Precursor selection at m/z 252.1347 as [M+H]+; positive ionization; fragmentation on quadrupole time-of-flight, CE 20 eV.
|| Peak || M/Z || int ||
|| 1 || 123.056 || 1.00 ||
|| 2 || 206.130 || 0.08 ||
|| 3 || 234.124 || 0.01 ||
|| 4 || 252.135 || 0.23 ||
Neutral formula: C12H17N3O3. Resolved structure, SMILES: Cc1c(C(=O)N2CCC(C)(C(=O)O)C2)cnn1C.
